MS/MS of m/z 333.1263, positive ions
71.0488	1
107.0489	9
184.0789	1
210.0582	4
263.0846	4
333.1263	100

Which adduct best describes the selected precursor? [M+H]+. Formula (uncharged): C17H20N2O3S. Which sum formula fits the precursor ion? C17H21N2O3S+. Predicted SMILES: Cc1nc(C2CCCOC2)sc1C(=O)NCc1cccc(O)c1. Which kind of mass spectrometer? Orbitrap ID-X. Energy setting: NCE 20.
